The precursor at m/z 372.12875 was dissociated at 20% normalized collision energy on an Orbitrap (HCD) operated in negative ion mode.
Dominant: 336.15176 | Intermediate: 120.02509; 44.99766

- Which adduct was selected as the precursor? [M+Cl]-
- Formulas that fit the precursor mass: C20H20FN3O (+0.9 ppm), C22H24ClN (-1.1 ppm), C17H21F2N3O2 (-2.5 ppm), C18H25FNO2P (-4.0 ppm); 19 CHNOPSFCl formulas within 5 ppm
- What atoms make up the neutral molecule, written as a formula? C20H20FN3O
- Can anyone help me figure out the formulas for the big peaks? 336.15176 C20H19FN3O-, 120.02509 C7H3FN-
- What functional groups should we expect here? amide; aniline nitrogen; nitrile; benzene ring; piperidine; aryl fluoride
- Structural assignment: CC1CCCCN1c1ccc(NC(=O)c2ccc(C#N)cc2F)cc1
- Which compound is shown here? 4-cyano-2-fluoro-N-[4-(2-methylpiperidin-1-yl)phenyl]benzamide
